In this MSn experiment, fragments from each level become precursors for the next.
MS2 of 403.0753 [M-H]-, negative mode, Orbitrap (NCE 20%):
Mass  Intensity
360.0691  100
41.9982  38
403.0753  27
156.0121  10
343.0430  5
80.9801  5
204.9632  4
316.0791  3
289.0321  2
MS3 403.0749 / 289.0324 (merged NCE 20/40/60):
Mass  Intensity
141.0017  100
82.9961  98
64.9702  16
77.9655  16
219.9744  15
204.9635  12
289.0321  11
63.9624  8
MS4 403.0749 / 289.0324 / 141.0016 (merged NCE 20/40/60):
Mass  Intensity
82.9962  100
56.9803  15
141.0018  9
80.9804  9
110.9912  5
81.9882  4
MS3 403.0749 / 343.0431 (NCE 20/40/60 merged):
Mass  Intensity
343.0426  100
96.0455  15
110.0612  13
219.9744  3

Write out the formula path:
C14H19N4O6S2-, minus C4H6N2O2 gives C10H13N2O4S2-, minus C4H8N2O2S gives C6H5O2S-
C14H19N4O6S2-, minus CH4N2O gives C13H15N2O5S2-
Neutral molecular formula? C14H20N4O6S2. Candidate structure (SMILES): COC(=O)c1csc(S(=O)(=O)N2CCN(C(C)C(=O)NC(N)=O)CC2)c1.
